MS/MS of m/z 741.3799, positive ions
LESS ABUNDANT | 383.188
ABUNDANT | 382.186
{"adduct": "[2M+Na]+", "formula": "C18H25N5O3", "instrument": "Bruker timsTOF Pro 2", "collision_energy": "40 eV", "ccs": "263.5"}
